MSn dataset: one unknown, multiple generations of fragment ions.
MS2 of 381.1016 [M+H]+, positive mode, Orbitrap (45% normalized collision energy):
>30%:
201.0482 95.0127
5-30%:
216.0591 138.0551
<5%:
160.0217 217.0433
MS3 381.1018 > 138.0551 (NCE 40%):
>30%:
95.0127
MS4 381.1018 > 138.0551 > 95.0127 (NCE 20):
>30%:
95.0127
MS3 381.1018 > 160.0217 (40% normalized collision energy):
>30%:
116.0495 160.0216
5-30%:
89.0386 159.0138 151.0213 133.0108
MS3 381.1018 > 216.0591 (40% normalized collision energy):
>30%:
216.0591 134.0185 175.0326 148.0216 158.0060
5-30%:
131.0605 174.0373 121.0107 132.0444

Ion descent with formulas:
C19H17N4O3S+ -(C12H9N3OS)-> C7H8NO2+ -(C2H5N)-> C5H3O2+
C19H17N4O3S+ -(C10H11N3O3)-> C9H6NS+
C19H17N4O3S+ -(C8H7NO3)-> C11H10N3S+
Which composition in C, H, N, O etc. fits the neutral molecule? C19H16N4O3S
What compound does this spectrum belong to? N-(1-{3-[4-(2-METHYL-1,3-THIAZOL-4-YL)PHENYL]-1,2,4-OXADIAZOL-5-YL}ETHYL)FURAN-2-CARBOXAMIDE
Give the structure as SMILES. Cc1nc(-c2ccc(-c3noc(C(C)NC(=O)c4ccco4)n3)cc2)cs1
